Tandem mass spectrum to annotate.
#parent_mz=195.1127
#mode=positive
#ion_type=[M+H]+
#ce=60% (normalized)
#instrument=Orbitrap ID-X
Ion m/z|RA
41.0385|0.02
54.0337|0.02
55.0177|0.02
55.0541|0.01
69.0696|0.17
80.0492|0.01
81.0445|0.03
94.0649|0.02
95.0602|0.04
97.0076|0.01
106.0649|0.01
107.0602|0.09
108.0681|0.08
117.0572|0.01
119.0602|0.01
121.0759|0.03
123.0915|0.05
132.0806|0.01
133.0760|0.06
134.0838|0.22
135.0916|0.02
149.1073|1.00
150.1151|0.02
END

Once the [M+H]+ adduct is accounted for, M = 195.1127 - 1.0073 = 194.1054 Da.
We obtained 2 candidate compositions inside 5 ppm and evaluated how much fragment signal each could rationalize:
C10H14N2O2 -0.5 ppm, 99%
C5H15ClN6 +3.9 ppm, 10%
Peak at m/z 149.1073: consistent with C9H13N2+ from C10H14N2O2, impossible for C5H15ClN6.
Formula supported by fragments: C10H14N2O2, -0.5 ppm, RDBE 5.
Working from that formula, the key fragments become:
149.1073 C9H13N2+, loss of formic acid (or H2O + CO) (CH2O2)
134.0838 C8H10N2+, loss of C2H5O2
133.0760 C8H9N2+, loss of C2H6O2
123.0915 C7H11N2+, loss of C3H4O2
108.0681 C6H8N2+, loss of C4H7O2
107.0602 C6H7N2+, loss of C4H8O2
69.0696 C5H9+, loss of C5H6N2O2
Which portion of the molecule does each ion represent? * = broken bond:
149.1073 *Cc1cnc2n1CCCC2C
134.0838 *c1cnc2n1CCCC2C
133.0760 *c1cnc2n1CCCC2C
123.0915 *c1cnc2n1CCCC2*
Structure: CC1CCCn2c(CC(=O)O)cnc21 (C10H14N2O2).
Record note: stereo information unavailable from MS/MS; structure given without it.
